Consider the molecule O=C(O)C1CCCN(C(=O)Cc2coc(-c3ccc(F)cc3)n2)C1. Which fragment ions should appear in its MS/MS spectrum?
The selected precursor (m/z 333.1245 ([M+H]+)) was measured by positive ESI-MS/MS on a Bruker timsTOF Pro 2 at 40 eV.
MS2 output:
moz: [84.081,112.076,121.046,123.025,130.088,148.057,176.051,204.047]
ab: [58,71,100,34,34,30,36,70]
annotation: ["C5H10N+","C6H10NO+",null,null,"C6H12NO2+","C9H7FN+","C10H7FNO+","C11H7FNO2+"]
Collision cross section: 175.9
